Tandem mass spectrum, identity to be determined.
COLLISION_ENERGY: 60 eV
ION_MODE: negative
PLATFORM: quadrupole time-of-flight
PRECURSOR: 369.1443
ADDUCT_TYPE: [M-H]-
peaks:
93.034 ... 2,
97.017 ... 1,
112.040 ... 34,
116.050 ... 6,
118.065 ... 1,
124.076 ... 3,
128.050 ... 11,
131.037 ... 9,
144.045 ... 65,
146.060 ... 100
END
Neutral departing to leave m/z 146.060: C11H13NO4. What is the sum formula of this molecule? C20H22N2O5. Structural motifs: carboxylic acid; amide; lactam; benzene ring; furan. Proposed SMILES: Cc1oc(CN(C)C(=O)CCN2C(=O)CCc3ccccc32)cc1C(=O)O. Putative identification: 2-methyl-5-{[N-methyl-3-(2-oxo-1,2,3,4-tetrahydroquinolin-1-yl)propanamido]methyl}furan-3-carboxylic acid.
